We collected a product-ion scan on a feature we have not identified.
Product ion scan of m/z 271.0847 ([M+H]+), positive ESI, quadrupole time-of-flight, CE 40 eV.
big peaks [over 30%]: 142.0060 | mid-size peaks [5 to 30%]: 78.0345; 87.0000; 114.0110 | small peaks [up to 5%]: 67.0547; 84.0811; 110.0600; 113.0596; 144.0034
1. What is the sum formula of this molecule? C12H15ClN2O3
2. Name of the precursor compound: 1-(4-chloro-1-methyl-1H-pyrrole-2-carbonyl)piperidine-4-carboxylic acid
3. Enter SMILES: Cn1cc(Cl)cc1C(=O)N1CCC(C(=O)O)CC1
